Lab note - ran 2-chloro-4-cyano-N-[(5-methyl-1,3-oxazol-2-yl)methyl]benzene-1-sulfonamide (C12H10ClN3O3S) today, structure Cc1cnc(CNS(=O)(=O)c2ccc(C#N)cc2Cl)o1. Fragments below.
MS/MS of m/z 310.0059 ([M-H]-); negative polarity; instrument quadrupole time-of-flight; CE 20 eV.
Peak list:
1) 82.0303; 0.83 (C4H4NO-)
2) 135.9966; 0.02 (C7H3ClN-)
3) 165.9959; 0.07 (C7H4NO2S-)
4) 172.9996; 0.02
5) 214.9695; 0.06 (C7H4ClN2O2S-)
6) 239.9633; 0.05
7) 246.0447; 0.24
8) 274.0284; 0.06 (C12H8N3O3S-)
9) 310.0067; 1.00 (C12H9ClN3O3S-)
